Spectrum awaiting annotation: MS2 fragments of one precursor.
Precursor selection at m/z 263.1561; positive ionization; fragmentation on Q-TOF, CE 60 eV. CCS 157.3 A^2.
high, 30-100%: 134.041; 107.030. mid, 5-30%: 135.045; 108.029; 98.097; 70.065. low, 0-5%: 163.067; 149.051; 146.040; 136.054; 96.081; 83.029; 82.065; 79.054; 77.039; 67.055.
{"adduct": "[M+H]+", "precursor_ion": "C15H20FN2O+", "fragments": "163.067 C9H8FN2+; 146.040 C9H5FN+; 134.041 C8H5FN+; 107.030 C7H4F+; 98.097 C6H12N+; 96.081 C6H10N+; 77.039 C6H5+; 70.065 C4H8N+", "formula": "C15H19FN2O", "groups": "alcohol, tertiary amine, nitrile, benzene ring, piperidine, aryl fluoride", "smiles": "CC1CCCN(Cc2cc(F)ccc2C#N)C1CO", "name": "4-fluoro-2-{[2-(hydroxymethyl)-3-methylpiperidin-1-yl]methyl}benzonitrile"}
